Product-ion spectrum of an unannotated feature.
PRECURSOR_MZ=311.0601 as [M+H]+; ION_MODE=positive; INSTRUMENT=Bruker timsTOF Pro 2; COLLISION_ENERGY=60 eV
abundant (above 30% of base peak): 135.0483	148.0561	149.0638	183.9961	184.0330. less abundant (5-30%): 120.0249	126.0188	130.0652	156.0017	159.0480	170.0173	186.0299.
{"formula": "C14H12ClFN2O3", "smiles": "COc1cc(C(=O)N2CCCc3cc(Cl)cc(F)c32)on1"}
